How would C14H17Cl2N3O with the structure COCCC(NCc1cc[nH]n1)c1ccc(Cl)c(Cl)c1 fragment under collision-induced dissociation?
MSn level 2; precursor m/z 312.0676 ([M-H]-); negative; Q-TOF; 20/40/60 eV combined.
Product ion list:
(81.046,100) / (92.026,10) / (107.061,4) / (134.072,26) / (144.961,18) / (166.101,6) / (280.040,24) / (312.068,89)
Ion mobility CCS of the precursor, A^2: 174.0
